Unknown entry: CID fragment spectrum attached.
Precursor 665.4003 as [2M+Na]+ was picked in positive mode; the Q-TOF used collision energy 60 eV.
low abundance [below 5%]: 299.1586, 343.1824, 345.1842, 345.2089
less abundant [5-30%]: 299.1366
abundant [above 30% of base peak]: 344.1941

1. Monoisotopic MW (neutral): 321.2052
2. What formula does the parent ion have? C34H54N6NaO6+
3. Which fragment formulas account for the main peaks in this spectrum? 344.1941 C17H27N3NaO3+; 299.1366 C15H20N2NaO3+
4. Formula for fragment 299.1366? C15H20N2NaO3+
5. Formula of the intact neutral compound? C17H27N3O3
6. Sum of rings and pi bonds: 6
7. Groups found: amide; tertiary amine
8. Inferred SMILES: C1CCC(CNC(=O)c2coc(C3CCOCC3)n2)(N(C)C)C1
